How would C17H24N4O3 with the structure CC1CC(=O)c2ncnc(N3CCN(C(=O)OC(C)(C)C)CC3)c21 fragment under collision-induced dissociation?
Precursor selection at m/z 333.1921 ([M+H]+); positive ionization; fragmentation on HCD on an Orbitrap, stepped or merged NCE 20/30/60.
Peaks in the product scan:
(85.076,4%)
(149.071,7%)
(163.087,6%)
(190.097,14%)
(231.077,3%)
(233.140,81%)
(259.108,9%)
(277.129,100%)
(333.192,21%)
